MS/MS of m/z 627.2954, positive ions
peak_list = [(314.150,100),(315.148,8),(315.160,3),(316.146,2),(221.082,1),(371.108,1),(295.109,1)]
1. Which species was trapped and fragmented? [2M+H]+
2. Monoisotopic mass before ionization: 313.1426
3. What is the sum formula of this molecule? C17H19N3O3
4. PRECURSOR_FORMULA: C34H39N6O6+
5. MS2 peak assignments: 314.150 C17H20N3O3+
6. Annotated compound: 1-{2-[4-(1H-pyrazol-1-yl)phenyl]acetyl}piperidine-4-carboxylic acid
7. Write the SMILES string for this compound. C(=O)(Cc1ccc(-n2cccn2)cc1)N1CCC(C(=O)O)CC1
8. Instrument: Bruker timsTOF Pro 2
9. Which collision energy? 20 eV
10. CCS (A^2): 235.0
